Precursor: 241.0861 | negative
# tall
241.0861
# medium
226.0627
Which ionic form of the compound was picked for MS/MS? [M-H]-. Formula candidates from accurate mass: C10H15ClN4O (-0.3 ppm), C9H15N4O2P (+0.5 ppm), C8H11FN6O2 (+2.6 ppm), C15H14O3 (-3.8 ppm), C8H19FN2OS2 (+4.5 ppm); 10 CHNOPSFCl formulas within 5 ppm. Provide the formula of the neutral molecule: C15H14O3. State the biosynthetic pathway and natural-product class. Shikimates and Phenylpropanoids > Stilbenoids. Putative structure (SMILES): COc1cc(O)cc(C=Cc2cccc(O)c2)c1. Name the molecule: Thunalbene. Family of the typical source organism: Orchidaceae. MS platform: Orbitrap ID-X. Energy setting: NCE 20.
